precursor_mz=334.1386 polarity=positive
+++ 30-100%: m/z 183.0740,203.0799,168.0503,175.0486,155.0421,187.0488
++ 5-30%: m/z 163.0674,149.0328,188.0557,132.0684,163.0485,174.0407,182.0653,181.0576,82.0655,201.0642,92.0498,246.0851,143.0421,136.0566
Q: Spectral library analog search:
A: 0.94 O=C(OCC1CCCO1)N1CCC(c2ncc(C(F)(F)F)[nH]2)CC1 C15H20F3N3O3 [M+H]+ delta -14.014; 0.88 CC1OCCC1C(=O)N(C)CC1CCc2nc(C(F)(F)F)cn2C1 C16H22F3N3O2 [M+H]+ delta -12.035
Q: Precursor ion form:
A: [M+H]+
Q: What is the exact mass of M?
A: 333.1300
Q: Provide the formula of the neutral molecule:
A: C14H18F3N3O3
Q: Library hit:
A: oxolan-3-yl 4-[5-(trifluoromethyl)-1H-imidazol-2-yl]piperidine-1-carboxylate
Q: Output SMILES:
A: O=C(OC1CCOC1)N1CCC(c2ncc(C(F)(F)F)[nH]2)CC1
Q: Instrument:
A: Bruker timsTOF Pro 2
Q: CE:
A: 60 eV
